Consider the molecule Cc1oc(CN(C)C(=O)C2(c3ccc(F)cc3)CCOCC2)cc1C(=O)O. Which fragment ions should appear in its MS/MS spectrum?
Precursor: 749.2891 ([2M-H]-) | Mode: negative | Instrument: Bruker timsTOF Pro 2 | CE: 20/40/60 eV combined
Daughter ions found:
S (above 30% of base peak): [374.140]
M (5-30%): [179.087, 236.109, 330.151]
W (below 5%): [150.056]
Ion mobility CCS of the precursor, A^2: 269.5
